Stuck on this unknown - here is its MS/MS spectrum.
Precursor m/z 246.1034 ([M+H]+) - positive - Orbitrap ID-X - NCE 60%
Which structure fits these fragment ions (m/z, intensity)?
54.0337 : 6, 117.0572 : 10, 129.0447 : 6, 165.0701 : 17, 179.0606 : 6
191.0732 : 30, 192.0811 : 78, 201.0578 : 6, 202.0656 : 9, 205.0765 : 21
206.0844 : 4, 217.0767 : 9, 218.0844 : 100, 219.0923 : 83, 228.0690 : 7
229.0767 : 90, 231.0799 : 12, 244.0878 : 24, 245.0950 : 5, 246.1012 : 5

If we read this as [M+H]+, the neutral should be 246.1034 - 1.0073 = 245.0961 Da.
Neutral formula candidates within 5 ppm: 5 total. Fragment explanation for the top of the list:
C13H12FN3O -1.3 ppm, 16%
C16H11N3 +3.4 ppm, 100%
C8H12F5N3 +4.0 ppm, 94%
Formula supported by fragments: C16H11N3, +3.4 ppm, RDBE 13.
Formulas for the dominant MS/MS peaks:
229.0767 C16H9N2+, loss of ammonia (H3N)
219.0923 C15H11N2+, loss of hydrogen cyanide (CHN)
218.0844 C15H10N2+, loss of CH2N
202.0656 C15H8N+, loss of CH4N2
117.0572 C8H7N+, loss of C8H5N2
Putative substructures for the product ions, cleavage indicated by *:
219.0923 *C(=Cc1cccnc1)c1c[nH]c2ccccc12
218.0844 *C(=Cc1cccnc1)c1c[nH]c2ccccc12
117.0572 *c1c[nH]c2ccccc12
It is Paprotrain, C16H11N3; SMILES string N#CC(=Cc1cccnc1)c1c[nH]c2ccccc12.
